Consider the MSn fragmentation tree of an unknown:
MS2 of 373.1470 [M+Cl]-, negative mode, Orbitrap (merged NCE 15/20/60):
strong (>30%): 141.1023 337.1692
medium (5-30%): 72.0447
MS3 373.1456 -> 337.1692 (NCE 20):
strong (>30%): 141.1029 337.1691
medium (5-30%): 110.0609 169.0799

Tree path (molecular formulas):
C16H26ClN4O2S- -(ClH)-> C16H25N4O2S-
FORMULA	C16H26N4O2S
SMILES	CNC(=O)C1CCCN(C(=O)Nc2sc(C)nc2CC(C)C)C1
